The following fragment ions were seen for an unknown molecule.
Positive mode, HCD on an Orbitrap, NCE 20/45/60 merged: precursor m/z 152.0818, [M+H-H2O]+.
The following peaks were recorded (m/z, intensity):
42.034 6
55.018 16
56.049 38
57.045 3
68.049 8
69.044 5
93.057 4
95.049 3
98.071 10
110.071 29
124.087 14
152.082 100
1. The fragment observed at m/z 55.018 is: C3H3O+
2. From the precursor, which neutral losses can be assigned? CO (carbon monoxide) to 124.087
3. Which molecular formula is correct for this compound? C7H11N3O2
4. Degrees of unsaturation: 4
5. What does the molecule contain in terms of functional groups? carboxylic acid
6. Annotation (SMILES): Cc1nnc(CCC(=O)O)n1C
